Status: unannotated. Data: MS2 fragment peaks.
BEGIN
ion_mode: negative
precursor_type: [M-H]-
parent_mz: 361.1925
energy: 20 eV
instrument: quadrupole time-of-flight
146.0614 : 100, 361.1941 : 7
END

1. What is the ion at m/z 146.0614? C9H8NO-
2. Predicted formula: C23H26N2O2
3. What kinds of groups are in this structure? amide, lactam, benzene ring
4. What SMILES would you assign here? CC1(c2ccccc2)CCC(NC(=O)C2CNC(=O)c3ccccc32)CC1
5. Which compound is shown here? N-(4-methyl-4-phenylcyclohexyl)-1-oxo-1,2,3,4-tetrahydroisoquinoline-4-carboxamide
